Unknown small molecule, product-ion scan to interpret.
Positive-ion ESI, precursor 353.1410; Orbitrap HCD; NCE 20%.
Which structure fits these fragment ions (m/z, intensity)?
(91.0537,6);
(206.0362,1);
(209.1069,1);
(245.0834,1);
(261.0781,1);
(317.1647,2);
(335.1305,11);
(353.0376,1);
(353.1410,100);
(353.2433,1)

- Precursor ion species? [M+H]+
- Monoisotopic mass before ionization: 352.1342
- What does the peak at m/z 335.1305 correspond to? C21H20ClN2+
- Which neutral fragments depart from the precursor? H2O (water) to 335.1305
- Molecular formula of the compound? C21H21ClN2O
- 2D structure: OC1(c2cc3ccccc3nc2Cl)CCN(Cc2ccccc2)CC1
